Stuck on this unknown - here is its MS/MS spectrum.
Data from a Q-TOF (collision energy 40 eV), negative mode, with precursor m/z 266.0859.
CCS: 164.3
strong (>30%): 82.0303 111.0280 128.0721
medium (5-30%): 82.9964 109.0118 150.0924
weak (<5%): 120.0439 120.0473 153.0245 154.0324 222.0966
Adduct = [M-H]-
Formula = C13H17NO3S
Smiles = O=C(O)C1CCCN(C(=O)CCc2cccs2)C1
